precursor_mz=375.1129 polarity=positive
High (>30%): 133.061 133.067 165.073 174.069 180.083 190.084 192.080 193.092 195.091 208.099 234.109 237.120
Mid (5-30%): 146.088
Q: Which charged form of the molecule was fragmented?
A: [M+H]+
Q: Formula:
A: C17H18N4O4S
Q: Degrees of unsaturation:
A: 11
Q: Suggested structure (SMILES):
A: n1cn(-c2cccc(NS(=O)(=O)c3cccc(COC)c3)c2C)c(=O)[nH]1
Q: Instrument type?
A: Bruker timsTOF Pro 2
Q: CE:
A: 60 eV
Q: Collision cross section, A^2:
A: 174.3
